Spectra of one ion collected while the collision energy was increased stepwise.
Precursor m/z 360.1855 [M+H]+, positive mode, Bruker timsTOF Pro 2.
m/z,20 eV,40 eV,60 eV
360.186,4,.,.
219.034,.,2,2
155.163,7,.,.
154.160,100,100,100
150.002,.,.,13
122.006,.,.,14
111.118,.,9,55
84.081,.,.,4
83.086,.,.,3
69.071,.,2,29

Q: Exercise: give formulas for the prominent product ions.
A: 154.160 C10H20N+, 111.118 C8H15+, 69.071 C5H9+
Q: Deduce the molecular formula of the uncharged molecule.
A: C18H25N5OS
Q: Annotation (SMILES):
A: C1CC(N(C)Cc2nnc3n(C)c(=O)c4sccc4n23)CCC1(C)C
